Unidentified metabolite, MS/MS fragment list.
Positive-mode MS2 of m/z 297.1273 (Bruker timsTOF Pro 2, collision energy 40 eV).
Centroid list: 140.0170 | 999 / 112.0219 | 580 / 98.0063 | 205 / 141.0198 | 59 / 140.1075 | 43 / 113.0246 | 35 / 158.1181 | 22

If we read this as [M+H]+, the neutral should be 297.1273 - 1.0073 = 296.1200 Da.
How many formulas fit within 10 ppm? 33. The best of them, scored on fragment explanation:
C14H20N2O3S +1.9 ppm, 95%
C11H21FN2O4S -2.0 ppm, 46%
C12H22F2N2S2 +2.6 ppm, 40%
C9H21ClN6OS +4.8 ppm, 43%
C8H21N6O2PS +5.4 ppm, 95%
Candidate C14H20N2O3S preferred (+1.9 ppm, RDBE 6); candidates such as C8H21N6O2PS achieve the same coverage only with more heteroatom kinds.
What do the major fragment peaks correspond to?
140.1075 C8H14NO+, loss of C6H7NO2S
140.0170 C6H6NOS+, loss of C8H15NO2
112.0219 C5H6NS+, loss of C9H15NO3
98.0063 C4H4NS+, loss of C10H17NO3
The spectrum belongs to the C14H20N2O3S compound O=C(O)CCC1CCCCN1C(=O)CCc1nccs1.
